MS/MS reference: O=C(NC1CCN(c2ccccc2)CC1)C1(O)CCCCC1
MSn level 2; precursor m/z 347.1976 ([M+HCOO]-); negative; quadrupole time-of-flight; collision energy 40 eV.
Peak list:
301.191[100]
97.065[72]
95.049[19]
256.125[5]
CCS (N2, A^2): 189.7
